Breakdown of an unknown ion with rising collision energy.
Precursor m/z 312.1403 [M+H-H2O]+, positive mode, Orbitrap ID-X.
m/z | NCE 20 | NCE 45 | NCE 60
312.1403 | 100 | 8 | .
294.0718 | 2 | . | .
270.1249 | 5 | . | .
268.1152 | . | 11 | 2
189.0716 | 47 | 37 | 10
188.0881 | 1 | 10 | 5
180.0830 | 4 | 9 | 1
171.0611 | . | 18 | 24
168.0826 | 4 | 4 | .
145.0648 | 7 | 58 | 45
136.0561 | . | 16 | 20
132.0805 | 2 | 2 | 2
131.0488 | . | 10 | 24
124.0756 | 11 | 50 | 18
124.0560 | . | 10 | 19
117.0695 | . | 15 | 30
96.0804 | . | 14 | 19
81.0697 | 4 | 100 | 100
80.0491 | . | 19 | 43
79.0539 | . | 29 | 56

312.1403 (C17H19BNO4+) is most intense at low collision energy but is overtaken by 81.0697 (C6H9+) at high collision energy.
Formula	C17H20BNO5
Smiles	C(c1coc2ccccc12)C(NC(=O)C1CC2CCC1O2)B(O)O
